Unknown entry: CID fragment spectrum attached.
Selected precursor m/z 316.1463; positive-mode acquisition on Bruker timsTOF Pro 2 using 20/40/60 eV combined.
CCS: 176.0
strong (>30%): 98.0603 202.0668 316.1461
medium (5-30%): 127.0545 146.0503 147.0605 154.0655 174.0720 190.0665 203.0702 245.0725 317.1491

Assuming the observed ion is [M+H]+, M is 316.1463 - 1.0073 = 315.1390 Da.
10 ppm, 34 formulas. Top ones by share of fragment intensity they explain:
C8H20F2N7O2P +1.9 ppm, 93%
C17H18FN3O2 +2.3 ppm, 93%
C10H26N3O4PS +2.7 ppm, 87%
C9H22FN5O4S +4.3 ppm, 85%
C10H15F2N9O +7.2 ppm, 87%
Equal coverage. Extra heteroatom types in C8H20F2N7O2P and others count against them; C17H18FN3O2 stands (+2.3 ppm, RDBE 10).
Proposed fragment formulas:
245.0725 C13H10FN2O2+, loss of pyrrolidine (C4H9N)
202.0668 C12H9FNO+, loss of C5H10N2O
190.0665 C11H9FNO+, loss of C6H10N2O
174.0720 C11H9FN+, loss of C6H10N2O2
154.0655 C11H8N+, loss of C6H11FN2O2
98.0603 C5H8NO+, loss of C12H11FN2O
Fragment-to-structure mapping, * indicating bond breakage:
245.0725 *C(=O)NCc1cccnc1Oc1cccc(F)c1
202.0668 *Cc1cccnc1Oc1cccc(F)c1
190.0665 *c1cccnc1Oc1cccc(F)c1
98.0603 *C(=O)N1CCCC1
Compound: O=C(NCc1cccnc1Oc1cccc(F)c1)N1CCCC1; Formula: C17H18FN3O2
